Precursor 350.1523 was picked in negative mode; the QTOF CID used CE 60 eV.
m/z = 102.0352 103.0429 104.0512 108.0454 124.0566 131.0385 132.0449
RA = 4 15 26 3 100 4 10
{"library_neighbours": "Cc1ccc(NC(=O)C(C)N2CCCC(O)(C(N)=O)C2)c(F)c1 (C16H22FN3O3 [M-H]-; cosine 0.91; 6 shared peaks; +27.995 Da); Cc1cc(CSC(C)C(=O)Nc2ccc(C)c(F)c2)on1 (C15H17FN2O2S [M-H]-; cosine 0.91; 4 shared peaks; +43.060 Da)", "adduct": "[M-H]-", "neutral_mass": "351.1594", "formula": "C17H22FN3O4", "precursor_ion": "C17H21FN3O4-", "groups": "carboxylic acid, amide, urea, benzene ring, piperidine, aryl fluoride", "smiles": "c1c(C)c(C(=O)O)cc(NC(=O)C2CCN(C(=O)N(C)C)CC2)c1F"}
